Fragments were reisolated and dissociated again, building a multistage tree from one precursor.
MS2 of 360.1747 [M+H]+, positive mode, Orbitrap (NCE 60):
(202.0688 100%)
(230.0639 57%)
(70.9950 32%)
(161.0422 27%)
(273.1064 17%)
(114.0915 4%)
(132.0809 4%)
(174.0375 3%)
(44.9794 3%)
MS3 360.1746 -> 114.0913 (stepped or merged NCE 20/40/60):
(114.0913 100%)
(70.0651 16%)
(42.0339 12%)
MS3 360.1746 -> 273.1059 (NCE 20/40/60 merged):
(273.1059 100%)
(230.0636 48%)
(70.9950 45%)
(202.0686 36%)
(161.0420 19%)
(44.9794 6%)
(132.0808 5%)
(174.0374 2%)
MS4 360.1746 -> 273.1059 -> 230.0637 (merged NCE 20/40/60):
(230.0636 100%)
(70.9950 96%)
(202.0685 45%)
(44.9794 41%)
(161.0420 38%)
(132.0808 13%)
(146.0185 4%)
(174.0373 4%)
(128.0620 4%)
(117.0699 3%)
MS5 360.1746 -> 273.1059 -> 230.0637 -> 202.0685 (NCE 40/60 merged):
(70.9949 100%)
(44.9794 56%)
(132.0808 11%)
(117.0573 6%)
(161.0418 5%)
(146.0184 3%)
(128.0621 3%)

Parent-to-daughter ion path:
C19H26N3O2S+ -(C13H14N2OS)-> C6H12NO+
C19H26N3O2S+ -(C4H9NO)-> C15H17N2OS+ -(C2H5N)-> C13H12NOS+ -(CO)-> C12H12NS+
FORMULA	C19H25N3O2S
SMILES	CCc1ccc(-c2nc(C)c(C(=O)NCCN3CCOCC3)s2)cc1
